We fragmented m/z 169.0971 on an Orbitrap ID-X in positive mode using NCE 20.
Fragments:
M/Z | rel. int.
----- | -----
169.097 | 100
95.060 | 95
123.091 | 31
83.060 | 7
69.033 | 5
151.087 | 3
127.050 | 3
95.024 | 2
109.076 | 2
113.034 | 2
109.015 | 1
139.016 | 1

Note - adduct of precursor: [M+H]+. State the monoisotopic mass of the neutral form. 168.0899. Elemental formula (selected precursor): C8H13N2O2+. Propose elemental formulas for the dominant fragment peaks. 151.087 C8H11N2O+, 123.091 C7H11N2+, 95.060 C5H7N2+, 83.060 C4H7N2+, 69.033 C4H5O+. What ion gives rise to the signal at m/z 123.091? C7H11N2+. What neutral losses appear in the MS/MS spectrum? H2O (water) to 151.087; CH2O2 (formic acid (or H2O + CO)) to 123.091; C3H6O2 (C3H6O2 (methyl acetate or propionic acid)) to 95.060. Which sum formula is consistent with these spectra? C8H12N2O2. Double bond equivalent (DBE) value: 4. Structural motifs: carboxylic acid; pyrazole. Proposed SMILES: CC(Cc1cnn(C)c1)C(=O)O.
